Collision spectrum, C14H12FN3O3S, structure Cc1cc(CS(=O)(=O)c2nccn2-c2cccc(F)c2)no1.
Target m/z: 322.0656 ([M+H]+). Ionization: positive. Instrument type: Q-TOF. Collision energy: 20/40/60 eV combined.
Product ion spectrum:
95.030(4) = C6H4F+
96.045(16) = C5H6NO+
109.046(6) = C7H6F+
122.041(8)
123.048(4)
135.049(14)
148.057(6)
150.036(16)
162.060(7)
163.068(23) = C9H8FN2+
175.068(19)
176.075(10)
181.024(5) = C8H6FN2S+
188.063(6)
209.019(11) = C9H6FN2OS+
214.079(5)
215.086(4)
216.094(4)
258.105(56)
322.067(100) = C14H13FN3O3S+
CCS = 165.2
